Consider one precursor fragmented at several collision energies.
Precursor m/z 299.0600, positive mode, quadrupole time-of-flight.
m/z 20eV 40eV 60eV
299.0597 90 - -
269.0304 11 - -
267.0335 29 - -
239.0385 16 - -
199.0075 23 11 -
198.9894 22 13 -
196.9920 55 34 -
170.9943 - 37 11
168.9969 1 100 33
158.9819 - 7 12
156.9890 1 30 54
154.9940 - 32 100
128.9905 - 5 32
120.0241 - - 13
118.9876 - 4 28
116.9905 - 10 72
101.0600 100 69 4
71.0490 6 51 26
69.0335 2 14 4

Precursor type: [M+H]+
Which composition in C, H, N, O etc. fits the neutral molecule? C13H12ClFN2O3
Candidate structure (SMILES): COC1(c2nnc(-c3ccc(F)cc3Cl)o2)CCOC1
